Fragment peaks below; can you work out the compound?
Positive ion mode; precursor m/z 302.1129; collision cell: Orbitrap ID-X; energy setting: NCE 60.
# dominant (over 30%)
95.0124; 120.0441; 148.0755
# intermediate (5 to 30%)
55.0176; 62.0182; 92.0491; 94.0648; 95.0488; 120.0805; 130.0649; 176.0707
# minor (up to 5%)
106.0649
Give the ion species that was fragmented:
[M+H]+
Anyone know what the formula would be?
C15H15N3O4
Inferred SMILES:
O=C(CCC(=O)Nc1ccccc1)NNC(=O)c1ccco1
